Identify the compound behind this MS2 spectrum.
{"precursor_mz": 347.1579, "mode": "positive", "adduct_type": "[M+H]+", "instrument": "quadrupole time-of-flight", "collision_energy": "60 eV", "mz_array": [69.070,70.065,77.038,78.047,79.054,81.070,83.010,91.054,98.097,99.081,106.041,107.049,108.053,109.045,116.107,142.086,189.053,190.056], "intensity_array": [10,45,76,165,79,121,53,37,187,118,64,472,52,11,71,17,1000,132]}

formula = C16H21F3N2O3
smiles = CC1(CO)CCCN1C(=O)NCc1ccc(OCC(F)(F)F)cc1
name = 2-(hydroxymethyl)-2-methyl-N-{[4-(2,2,2-trifluoroethoxy)phenyl]methyl}pyrrolidine-1-carboxamide
